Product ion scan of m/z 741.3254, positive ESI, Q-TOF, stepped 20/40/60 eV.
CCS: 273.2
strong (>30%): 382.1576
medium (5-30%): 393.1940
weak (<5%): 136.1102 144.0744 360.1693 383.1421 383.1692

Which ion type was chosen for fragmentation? [2M+Na]+
Neutral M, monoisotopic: 359.1667
What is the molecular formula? C19H25N3O2S
What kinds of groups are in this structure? amide, methoxy, benzene ring, pyrrolidine, thiazole
What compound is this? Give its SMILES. COCCC1(C(=O)Nc2ccc3nc(N4CCCC4)sc3c2)CCC1
